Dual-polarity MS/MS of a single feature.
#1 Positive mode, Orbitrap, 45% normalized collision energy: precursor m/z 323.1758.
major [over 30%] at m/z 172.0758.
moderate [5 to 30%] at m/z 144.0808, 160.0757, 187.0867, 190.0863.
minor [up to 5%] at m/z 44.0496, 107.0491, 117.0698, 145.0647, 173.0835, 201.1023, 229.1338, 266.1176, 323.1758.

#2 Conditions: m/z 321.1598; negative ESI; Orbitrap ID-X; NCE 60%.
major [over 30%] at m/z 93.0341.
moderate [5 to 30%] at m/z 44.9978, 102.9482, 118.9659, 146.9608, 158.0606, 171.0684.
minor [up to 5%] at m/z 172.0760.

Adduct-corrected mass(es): 322.1685 from 323.1758 as [M+H]+; 322.1671 from 321.1598 as [M-H]-.
Q: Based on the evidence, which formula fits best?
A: C20H22N2O2
Q: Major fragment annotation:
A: from the [M+H]+ precursor, 201.1023 C12H13N2O+, 187.0867 C11H11N2O+, 172.0758 C11H10NO+, 160.0757 C10H10NO+, 144.0808 C10H10N+
Q: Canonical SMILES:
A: Cc1ccc2[nH]c(CNCCCOc3ccccc3)cc(=O)c2c1
